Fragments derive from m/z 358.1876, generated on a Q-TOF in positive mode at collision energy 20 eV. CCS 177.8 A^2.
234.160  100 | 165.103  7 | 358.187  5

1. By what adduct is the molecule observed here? [M+H]+
2. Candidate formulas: C18H23N5O3 (+0.7 ppm), C14H28FNO8 (+1.2 ppm), C16H25F2N5S (+1.3 ppm), C16H20FN9 (-6.3 ppm), C14H27N7S2 (+9.5 ppm); 45 CHNOPSFCl formulas within 10 ppm
3. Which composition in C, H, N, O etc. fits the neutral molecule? C18H23N5O3
4. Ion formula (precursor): C18H24N5O3+
5. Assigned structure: Cc1cc(NC(=O)N2CCC(Oc3cccnc3N3CCCC3)C2)no1
6. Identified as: N-(5-methyl-1,2-oxazol-3-yl)-3-{[2-(pyrrolidin-1-yl)pyridin-3-yl]oxy}pyrrolidine-1-carboxamide
